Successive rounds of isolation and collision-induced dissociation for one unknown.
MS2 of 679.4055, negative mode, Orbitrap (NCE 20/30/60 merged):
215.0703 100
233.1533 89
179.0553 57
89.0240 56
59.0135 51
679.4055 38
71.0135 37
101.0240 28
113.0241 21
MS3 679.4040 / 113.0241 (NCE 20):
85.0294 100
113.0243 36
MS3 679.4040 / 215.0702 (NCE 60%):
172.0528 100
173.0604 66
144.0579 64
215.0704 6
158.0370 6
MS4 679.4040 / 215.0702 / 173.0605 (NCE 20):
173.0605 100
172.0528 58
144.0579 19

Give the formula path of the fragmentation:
C37H59O11-, minus C32H54O8 gives C5H5O3-
Question: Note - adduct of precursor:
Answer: [M+HCOO]-
Question: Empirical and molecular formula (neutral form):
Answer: C36H58O9
Question: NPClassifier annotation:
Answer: Terpenoids > Triterpenoids > Cucurbitane triterpenoids
Question: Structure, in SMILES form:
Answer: CC(CC=CC(C)(C)O)C1CCC2(C)C3C(OC4OC(CO)C(O)C(O)C4O)C=C4C(CCC(O)C4(C)C)C3(C=O)CCC12C
Question: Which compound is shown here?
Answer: Momordicoside L
Question: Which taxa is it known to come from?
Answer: Momordica charantia
